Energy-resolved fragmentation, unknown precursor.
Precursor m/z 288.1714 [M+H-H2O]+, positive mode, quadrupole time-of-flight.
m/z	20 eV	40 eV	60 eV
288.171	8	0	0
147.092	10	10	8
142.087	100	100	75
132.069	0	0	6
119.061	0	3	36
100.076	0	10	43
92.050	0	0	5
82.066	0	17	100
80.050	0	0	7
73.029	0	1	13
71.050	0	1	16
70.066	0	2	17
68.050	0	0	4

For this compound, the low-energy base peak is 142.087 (C7H12NO2+) and the high-energy base peak is 82.066 (C5H8N+).
FRAGMENTS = 142.087 C7H12NO2+, 119.061 C7H7N2+, 100.076 C5H10NO+, 82.066 C5H8N+, 73.029 C3H5O2+, 71.050 C4H7O+, 70.066 C4H8N+
FORMULA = C16H23N3O3
SMILES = COCC(=O)N1CCN(C(=O)C(C)(C)c2ccccn2)CC1
